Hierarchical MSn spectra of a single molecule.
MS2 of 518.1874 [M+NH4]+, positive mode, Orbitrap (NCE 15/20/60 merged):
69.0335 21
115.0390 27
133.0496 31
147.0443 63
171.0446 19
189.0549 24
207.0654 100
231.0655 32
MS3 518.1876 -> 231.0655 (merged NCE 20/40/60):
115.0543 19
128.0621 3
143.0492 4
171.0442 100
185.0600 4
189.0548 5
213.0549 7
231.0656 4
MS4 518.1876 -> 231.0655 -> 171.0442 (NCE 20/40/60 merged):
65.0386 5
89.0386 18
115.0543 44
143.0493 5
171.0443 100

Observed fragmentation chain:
C22H32NO13+ -(C9H21NO9)-> C13H11O4+ -(C2H4O2)-> C11H7O2+
Molecular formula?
C22H28O13
Which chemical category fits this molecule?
Organic oxygen compounds > Organooxygen compounds > Carbohydrates and carbohydrate conjugates
Write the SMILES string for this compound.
O=C(O)CCc1cc2ccoc2cc1OC1OC(COC2OCC(O)(CO)C2O)C(O)C(O)C1O
